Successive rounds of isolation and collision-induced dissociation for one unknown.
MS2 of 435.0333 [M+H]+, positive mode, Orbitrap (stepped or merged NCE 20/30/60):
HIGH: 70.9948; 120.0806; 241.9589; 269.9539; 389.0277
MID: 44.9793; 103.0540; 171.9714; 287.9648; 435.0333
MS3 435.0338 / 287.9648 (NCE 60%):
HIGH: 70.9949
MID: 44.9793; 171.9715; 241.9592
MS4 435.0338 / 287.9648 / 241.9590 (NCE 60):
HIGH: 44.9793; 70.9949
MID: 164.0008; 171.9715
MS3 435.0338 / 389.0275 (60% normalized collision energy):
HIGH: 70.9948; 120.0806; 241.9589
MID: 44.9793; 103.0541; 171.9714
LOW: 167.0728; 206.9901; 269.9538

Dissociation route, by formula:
C20H17Cl2N2O3S+, minus CH2O2 gives C19H15Cl2N2OS+
Formula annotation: C20H16Cl2N2O3S
Connectivity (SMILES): O=C(Cc1csc(-c2c(Cl)cccc2Cl)n1)NC(Cc1ccccc1)C(=O)O
